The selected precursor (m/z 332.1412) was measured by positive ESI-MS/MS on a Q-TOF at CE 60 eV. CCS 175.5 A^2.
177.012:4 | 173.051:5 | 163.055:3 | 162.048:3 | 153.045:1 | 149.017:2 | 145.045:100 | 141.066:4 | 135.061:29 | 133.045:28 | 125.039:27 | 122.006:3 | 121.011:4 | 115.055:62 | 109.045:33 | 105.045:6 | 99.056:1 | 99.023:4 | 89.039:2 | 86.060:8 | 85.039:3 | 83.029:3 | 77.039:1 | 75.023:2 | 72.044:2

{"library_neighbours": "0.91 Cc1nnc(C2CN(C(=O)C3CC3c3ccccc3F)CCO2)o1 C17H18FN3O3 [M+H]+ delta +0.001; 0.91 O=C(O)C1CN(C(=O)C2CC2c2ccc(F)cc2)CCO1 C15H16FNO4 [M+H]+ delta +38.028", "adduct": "[M+H]+", "candidate_formulas": "C11H24Cl2FN5O (-0.8 ppm), C17H18FN3O3 (+2.1 ppm), C15H20F3N3S (+2.8 ppm); 54 CHNOPSFCl formulas within 10 ppm", "formula": "C17H18FN3O3", "smiles": "Cc1nnc(C2CN(C(=O)C3CC3c3ccc(F)cc3)CCO2)o1"}
